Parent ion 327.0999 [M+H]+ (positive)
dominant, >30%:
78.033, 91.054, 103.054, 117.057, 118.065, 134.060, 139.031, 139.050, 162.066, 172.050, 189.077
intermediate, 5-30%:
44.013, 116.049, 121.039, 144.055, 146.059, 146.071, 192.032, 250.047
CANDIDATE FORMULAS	C13H20ClFO6 (-1.9 ppm), C17H15ClN4O (-2.5 ppm), C14H18N2O5S (-3.1 ppm), C10H14F4N6S (-3.2 ppm); 38 CHNOPSFCl formulas within 5 ppm
FORMULA	C17H15ClN4O
PRECURSOR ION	C17H16ClN4O+
FRAGMENTS	189.077 C9H9N4O+; 139.031 C8H8Cl+; 118.065 C8H8N+; 117.057 C8H7N+; 103.054 C8H7+
SMILES	C(=O)(NC(C)c1ccc(Cl)cc1)c1ccc(-n2cccn2)nc1
INSTRUMENT	Orbitrap ID-X
COLLISION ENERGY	NCE 60
